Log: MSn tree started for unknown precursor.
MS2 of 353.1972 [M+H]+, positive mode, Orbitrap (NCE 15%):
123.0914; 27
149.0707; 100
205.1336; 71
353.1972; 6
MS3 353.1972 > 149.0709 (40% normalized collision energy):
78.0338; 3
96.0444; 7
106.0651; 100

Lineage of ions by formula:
C20H25N4O2+ -(C12H16N2O)-> C8H9N2O+
{"formula": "C20H24N4O2", "smiles": "CC(NC(=O)NC1CCCN(Cc2ccccc2)C1=O)c1ccccn1"}
